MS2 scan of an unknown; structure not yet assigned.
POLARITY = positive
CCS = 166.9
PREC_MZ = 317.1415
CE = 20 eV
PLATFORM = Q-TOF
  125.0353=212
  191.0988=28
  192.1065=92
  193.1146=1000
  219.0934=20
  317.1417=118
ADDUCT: [M+H]+
NEUTRAL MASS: 316.1336
PRECURSOR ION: C16H18FN4O2+
FRAGMENTS: 193.1146 C11H14FN2+; 192.1065 C11H13FN2+; 125.0353 C5H5N2O2+
FORMULA: C16H17FN4O2
RDBE: 10
GROUPS: amide; aniline nitrogen; benzene ring; aryl fluoride
SMILES: Cc1nnc(CC(=O)N2CCN(C3CC3)c3ccc(F)cc32)o1
